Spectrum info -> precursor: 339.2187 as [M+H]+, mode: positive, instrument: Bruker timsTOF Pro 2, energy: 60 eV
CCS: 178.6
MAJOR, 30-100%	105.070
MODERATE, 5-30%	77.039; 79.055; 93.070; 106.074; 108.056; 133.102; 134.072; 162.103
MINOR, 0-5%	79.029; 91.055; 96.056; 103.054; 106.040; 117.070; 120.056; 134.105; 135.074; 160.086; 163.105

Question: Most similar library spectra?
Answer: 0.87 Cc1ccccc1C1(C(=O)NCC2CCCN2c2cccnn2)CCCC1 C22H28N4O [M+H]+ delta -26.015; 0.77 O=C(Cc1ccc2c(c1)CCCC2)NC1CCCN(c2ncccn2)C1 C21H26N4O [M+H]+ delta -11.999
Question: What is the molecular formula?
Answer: C20H26N4O
Question: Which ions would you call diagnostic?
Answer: 77.039 = phenyl
Question: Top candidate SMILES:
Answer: c1(C(C)(C)C(=O)NC2CCCN(c3ncccn3)C2)ccc(C)cc1
